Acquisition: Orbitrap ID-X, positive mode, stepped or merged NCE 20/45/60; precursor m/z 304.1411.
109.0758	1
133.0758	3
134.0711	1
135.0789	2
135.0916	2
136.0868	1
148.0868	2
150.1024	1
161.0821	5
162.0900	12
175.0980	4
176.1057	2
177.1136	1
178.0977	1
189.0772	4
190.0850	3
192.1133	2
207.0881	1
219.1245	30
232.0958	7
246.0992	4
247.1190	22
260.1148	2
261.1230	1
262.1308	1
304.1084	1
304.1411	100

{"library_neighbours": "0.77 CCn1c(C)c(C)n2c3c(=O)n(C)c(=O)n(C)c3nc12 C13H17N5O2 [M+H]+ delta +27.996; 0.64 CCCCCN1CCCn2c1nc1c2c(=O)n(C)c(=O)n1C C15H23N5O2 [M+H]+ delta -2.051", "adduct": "[M+H]+", "candidate_formulas": "C8H23Cl2N7O (-1.0 ppm), C11H18FN5O4 (-1.5 ppm), C14H17N5O3 (+2.3 ppm), C14H25NO2S2 (+3.8 ppm); 14 CHNOPSFCl formulas within 5 ppm", "formula": "C14H17N5O3", "smiles": "CC(=O)Cn1c(C)c(C)n2c3c(=O)n(C)c(=O)n(C)c3nc12"}
